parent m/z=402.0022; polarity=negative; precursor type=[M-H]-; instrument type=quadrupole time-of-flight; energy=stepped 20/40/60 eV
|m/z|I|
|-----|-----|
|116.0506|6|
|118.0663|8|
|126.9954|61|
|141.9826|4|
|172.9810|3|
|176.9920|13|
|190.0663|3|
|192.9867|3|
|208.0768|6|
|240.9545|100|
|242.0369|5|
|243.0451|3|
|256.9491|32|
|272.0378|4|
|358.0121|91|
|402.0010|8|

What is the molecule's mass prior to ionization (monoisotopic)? 403.0093
Neutral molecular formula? C16H12ClF2NO5S
Tentative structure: O=C(O)c1cccc2c1N(S(=O)(=O)c1ccc(OC(F)F)c(Cl)c1)CC2
